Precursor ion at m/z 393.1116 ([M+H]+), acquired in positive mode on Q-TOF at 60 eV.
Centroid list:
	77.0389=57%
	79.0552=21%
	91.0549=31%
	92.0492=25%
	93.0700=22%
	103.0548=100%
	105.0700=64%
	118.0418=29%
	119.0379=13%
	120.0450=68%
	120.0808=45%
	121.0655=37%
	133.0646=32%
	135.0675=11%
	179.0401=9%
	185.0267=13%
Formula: C18H20N2O6S
Smiles: COc1ccc(CCNC(C)=O)cc1S(=O)(=O)Nc1ccc(C(=O)O)cc1
Name: 4-[5-(2-acetamidoethyl)-2-methoxybenzenesulfonamido]benzoic acid
